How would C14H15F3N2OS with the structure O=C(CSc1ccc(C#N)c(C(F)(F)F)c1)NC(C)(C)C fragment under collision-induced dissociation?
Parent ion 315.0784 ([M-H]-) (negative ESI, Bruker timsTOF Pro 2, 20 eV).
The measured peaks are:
M/Z:
315.077; 274.036; 216.009; 201.994; 175.996; 170.022
Abundance:
9; 3; 100; 10; 5; 5
annotation:
C14H14F3N2OS-; -; C9H5F3NS-; C8H3F3NS-; C9H3FNS-; C8H3F3N-
